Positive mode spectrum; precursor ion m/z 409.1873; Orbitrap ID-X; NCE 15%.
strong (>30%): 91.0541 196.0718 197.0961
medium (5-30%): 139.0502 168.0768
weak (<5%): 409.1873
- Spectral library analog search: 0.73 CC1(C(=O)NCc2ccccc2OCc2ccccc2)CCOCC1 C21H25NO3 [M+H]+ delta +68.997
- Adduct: [M+H]+
- Candidate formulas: C22H24N4O4 (+0.7 ppm), C18H29FO9 (+1.1 ppm), C17H24F4N4O3 (+3.8 ppm), C14H28F4N4O3S (-4.4 ppm), C22H27ClF2N2O (+5.0 ppm); 66 CHNOPSFCl formulas within 5 ppm
- Formula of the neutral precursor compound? C22H24N4O4
- Can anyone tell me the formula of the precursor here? C22H25N4O4+
- Fragmentation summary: 197.0961 C14H13O+, 196.0718 C8H10N3O3+, 91.0541 C7H7+
- Structure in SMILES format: COc1nn(C)cc1C(=O)NCC(=O)NCc1ccc(OCc2ccccc2)cc1
